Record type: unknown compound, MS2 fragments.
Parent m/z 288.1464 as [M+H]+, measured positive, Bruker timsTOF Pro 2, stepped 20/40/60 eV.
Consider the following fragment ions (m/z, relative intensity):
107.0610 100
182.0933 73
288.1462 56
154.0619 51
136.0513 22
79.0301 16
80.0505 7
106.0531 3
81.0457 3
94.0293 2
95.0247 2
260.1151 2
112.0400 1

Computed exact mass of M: 287.1382
Best-matching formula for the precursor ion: C14H18N5O2+
What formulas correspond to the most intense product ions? 182.0933 C8H12N3O2+; 154.0619 C6H8N3O2+; 136.0513 C6H6N3O+; 107.0610 C6H7N2+; 79.0301 C4H3N2+
What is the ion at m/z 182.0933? C8H12N3O2+
Which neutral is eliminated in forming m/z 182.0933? C6H6N2
Formula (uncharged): C14H17N5O2
Index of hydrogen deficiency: 9
Structural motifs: ester, aniline nitrogen, pyrimidine
Proposed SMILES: CCOC(=O)c1cnc(NC(C)c2cnccn2)nc1C
